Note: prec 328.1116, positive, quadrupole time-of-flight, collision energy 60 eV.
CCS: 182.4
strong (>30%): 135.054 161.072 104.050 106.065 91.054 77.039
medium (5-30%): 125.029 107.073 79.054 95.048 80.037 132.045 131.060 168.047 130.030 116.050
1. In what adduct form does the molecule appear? [M+H]+
2. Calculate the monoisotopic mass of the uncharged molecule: 327.1041
3. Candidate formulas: C17H17N3O2S (+0.5 ppm), C9H21N5O4S2 (+2.5 ppm), C12H18ClN7S (+3.2 ppm), C19H18ClNO2 (+5.2 ppm); 58 CHNOPSFCl formulas within 10 ppm
4. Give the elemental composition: C17H17N3O2S
5. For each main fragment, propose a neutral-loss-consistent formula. 107.073 C7H9N+, 106.065 C7H8N+, 104.050 C7H6N+, 79.054 C6H7+, 77.039 C6H5+
6. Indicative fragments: 77.039 = phenyl
7. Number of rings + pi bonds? 11
8. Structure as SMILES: CCc1c(C)sc2nc(-c3cccc(C(=O)NC)c3)[nH]c(=O)c12
